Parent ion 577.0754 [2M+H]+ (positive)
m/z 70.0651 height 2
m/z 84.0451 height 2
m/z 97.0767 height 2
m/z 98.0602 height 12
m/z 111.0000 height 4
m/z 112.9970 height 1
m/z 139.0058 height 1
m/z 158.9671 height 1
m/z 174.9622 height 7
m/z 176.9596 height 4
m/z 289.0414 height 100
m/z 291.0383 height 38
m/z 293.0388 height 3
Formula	C11H13ClN2O3S
Fragments	174.9622 C6H4ClO2S+; 111.0000 C6H4Cl+; 98.0602 C5H8NO+
Groups	lactam; sulfonamide; benzene ring; aryl chloride
Name	2-chloro-N-[(5-oxopyrrolidin-2-yl)methyl]benzene-1-sulfonamide
Smiles	O=C1CCC(CNS(=O)(=O)c2ccccc2Cl)N1
Instrument	Bruker timsTOF Pro 2
Collision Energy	stepped 20/40/60 eV
Ccs	213.6
